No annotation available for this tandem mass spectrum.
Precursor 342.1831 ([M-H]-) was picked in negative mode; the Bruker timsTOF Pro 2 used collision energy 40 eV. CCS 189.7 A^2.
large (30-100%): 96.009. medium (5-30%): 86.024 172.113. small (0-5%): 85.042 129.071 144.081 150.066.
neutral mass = 343.1896
precursor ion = C19H24N3O3-
fragments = 172.113 C12H14N-, 96.009 C4H2NO2-, 86.024 C3H4NO2-
formula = C19H25N3O3
rdbe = 9
groups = alcohol; urea; benzene ring
smiles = CCc1cc(CNC(=O)N(CCO)C2CCCc3ccccc32)on1
name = 3-[(3-ethyl-1,2-oxazol-5-yl)methyl]-1-(2-hydroxyethyl)-1-(1,2,3,4-tetrahydronaphthalen-1-yl)urea
